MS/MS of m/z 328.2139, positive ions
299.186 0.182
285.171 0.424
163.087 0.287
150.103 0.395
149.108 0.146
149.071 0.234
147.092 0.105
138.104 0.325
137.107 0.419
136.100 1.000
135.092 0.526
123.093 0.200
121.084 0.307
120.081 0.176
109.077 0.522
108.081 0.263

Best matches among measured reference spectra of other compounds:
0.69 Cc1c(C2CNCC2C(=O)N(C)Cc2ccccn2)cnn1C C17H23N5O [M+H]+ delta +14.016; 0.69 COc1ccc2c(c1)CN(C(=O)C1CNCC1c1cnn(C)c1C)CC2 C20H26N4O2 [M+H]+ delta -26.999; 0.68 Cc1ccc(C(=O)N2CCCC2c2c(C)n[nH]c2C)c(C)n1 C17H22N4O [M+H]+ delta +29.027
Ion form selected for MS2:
[M+H]+
What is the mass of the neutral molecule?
327.2059
Formula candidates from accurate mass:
C10H27ClFN9 (+1.3 ppm), C18H25N5O (+2.2 ppm), C15H29N5OS (-8.1 ppm), C12H30ClN5O3 (+8.9 ppm); 17 CHNOPSFCl formulas within 10 ppm
What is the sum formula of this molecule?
C18H25N5O
Can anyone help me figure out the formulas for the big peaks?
136.100 C8H12N2+; 135.092 C8H11N2+; 109.077 C6H9N2+
From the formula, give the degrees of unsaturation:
9
Functional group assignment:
amide, secondary amine, pyridine, pyrrolidine, pyrazole
Give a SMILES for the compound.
Cc1cc(CNC(=O)C2CNCC2c2cnn(C)c2C)cc(C)n1
Instrument:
Bruker timsTOF Pro 2
Collision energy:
40 eV
CCS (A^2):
182.8
